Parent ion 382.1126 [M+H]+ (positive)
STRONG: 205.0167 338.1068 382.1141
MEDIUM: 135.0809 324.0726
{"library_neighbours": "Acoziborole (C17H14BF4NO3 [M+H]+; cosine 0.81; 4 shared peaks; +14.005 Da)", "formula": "C19H17BClN3O3", "precursor_ion": "C19H18BClN3O3+", "fragments": "338.1068 C19H17ClN3O+; 205.0167 C10H6ClN2O+; 135.0809 C9H11O+", "smiles": "CC1(C)OB(O)c2cc(NC(=O)c3ccc(-n4cccn4)cc3Cl)ccc21", "instrument": "Orbitrap ID-X", "collision_energy": "NCE 20%"}
